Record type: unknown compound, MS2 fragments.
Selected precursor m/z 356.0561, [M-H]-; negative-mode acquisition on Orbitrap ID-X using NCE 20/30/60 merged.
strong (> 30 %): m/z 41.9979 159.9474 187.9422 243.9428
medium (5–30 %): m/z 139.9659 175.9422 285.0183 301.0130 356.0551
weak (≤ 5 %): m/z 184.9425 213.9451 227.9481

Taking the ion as [M-H]-, the neutral mass is 356.0561 + 1.0073 = 357.0634 Da.
Formula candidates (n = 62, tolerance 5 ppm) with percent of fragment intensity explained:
C10H16FN3O8S -2.3 ppm, 94%
C14H17ClN3O4P -3.2 ppm, 100%
C15H17Cl2N3O3 -3.7 ppm, 100%
Result: C15H17Cl2N3O3 (-3.7 ppm, RDBE 8). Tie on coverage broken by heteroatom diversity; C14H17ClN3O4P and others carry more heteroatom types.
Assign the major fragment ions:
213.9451 C8H2Cl2NO2-, loss of C7H14N2O
184.9425 C7HCl2NO-, loss of C8H15N2O2
41.9979 CNO-, loss of C14H16Cl2N2O2; cyanate
Fragment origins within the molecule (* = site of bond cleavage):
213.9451 *COc1c(Cl)cc(C(=O)N*)cc1Cl
184.9425 *NC(=O)c1cc(Cl)c(*)c(Cl)c1
Confirmed: CCCCOc1c(Cl)cc(C(=O)Nc2nonc2CC)cc1Cl (C15H17Cl2N3O3).
